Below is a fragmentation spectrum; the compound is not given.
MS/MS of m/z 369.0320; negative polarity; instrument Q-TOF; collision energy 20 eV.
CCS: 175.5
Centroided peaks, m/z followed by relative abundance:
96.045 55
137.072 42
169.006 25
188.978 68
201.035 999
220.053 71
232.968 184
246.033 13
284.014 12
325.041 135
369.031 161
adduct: [M-H]-
formula: C15H15ClN2O5S
smiles: Cc1noc(C2CC2)c1NS(=O)(=O)c1cc(Cl)cc(C(=O)O)c1C
